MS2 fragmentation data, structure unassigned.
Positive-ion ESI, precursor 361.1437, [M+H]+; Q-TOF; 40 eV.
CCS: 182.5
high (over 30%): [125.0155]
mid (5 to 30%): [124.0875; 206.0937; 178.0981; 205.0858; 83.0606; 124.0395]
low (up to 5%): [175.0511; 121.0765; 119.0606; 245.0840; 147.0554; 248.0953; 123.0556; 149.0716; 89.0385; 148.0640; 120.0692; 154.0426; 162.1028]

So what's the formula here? C18H21ClN4O2
Enter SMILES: CN(Cc1ccc(Cl)cc1)C(=O)C1CC(=O)N(C)C1c1nccn1C
